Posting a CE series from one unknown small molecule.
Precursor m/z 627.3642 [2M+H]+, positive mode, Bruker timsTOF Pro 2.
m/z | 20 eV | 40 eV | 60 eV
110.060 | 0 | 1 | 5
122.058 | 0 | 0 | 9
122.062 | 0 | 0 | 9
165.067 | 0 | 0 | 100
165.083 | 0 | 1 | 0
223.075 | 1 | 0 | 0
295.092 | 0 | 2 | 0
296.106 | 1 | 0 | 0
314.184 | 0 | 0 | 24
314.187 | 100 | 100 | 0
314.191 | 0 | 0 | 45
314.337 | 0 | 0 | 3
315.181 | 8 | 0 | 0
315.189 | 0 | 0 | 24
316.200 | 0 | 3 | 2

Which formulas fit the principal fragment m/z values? 314.187 C18H24N3O2+
Give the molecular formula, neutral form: C18H23N3O2
Write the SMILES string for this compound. COc1ccc(CNC(=O)NC(c2ccccc2)C(C)C)cn1
